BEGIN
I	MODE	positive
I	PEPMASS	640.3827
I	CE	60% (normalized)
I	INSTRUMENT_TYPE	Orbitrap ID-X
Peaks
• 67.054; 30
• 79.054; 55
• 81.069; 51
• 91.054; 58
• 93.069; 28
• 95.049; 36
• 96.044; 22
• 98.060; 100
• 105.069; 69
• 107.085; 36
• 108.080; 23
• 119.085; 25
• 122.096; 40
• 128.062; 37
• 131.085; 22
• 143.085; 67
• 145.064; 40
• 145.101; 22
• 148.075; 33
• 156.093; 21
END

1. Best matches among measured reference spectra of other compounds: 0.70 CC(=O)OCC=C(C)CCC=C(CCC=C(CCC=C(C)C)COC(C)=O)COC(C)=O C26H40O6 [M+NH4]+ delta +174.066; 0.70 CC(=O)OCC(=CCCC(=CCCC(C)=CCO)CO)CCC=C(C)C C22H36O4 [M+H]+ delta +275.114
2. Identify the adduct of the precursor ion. [M+H]+
3. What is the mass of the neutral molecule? 639.3771
4. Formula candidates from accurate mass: C37H53NO8 (-2.6 ppm), C26H51F6N7O2S (+3.9 ppm), C29H51FN9O4P (-4.9 ppm); 153 CHNOPSFCl formulas within 5 ppm
5. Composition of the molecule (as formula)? C37H53NO8
6. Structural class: Phenylpropanoids and polyketides > Macrolides and analogues > Milbemycins
7. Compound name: Moxidectin
8. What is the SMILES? CON=C1CC2(CC3CC(CC=C(C)CC(C)C=CC=C4COC5C(O)C(C)=CC(C(=O)O3)C45O)O2)OC(C(C)=CC(C)C)C1C
